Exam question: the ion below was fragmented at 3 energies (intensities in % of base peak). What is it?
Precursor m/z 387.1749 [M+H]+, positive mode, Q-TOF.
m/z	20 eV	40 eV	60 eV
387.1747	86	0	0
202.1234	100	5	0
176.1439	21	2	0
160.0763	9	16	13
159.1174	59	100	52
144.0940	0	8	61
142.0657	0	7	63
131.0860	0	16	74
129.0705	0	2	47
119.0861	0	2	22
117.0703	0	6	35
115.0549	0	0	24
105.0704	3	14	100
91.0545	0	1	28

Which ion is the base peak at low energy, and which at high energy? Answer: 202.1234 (C13H16NO+) and 105.0704 (C8H9+), respectively.
Question: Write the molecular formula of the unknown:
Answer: C21H26N2O3S
Question: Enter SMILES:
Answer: Cc1ccc(C2CC(C)N(C(=O)NCc3ccccc3S(C)(=O)=O)C2)cc1
